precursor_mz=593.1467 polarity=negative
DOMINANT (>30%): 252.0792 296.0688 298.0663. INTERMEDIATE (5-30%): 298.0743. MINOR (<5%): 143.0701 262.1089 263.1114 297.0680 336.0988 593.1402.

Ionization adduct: [2M-H]-. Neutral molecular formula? C14H16ClNO4. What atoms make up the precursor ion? C28H31Cl2N2O8-. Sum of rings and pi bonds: 7. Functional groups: carboxylic acid; amide; benzene ring; aryl chloride. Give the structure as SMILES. O(CC1CC1)C(C)C(=O)Nc1ccc(Cl)c(C(=O)O)c1. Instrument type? Bruker timsTOF Pro 2. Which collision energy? 20 eV. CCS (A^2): 234.2.
